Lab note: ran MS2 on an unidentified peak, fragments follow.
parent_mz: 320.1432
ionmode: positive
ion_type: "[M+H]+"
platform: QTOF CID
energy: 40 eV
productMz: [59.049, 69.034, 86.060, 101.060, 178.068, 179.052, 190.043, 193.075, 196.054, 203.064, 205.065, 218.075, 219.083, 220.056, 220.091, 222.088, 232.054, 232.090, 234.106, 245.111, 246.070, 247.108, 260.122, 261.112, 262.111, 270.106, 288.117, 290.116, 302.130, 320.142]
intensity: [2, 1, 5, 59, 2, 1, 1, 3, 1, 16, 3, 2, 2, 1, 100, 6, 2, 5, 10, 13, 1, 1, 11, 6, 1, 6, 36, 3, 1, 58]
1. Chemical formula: C16H21N3O2S
2. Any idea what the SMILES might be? COC(=O)CCCNc1ncnc2sc3c(c12)CCCCC3
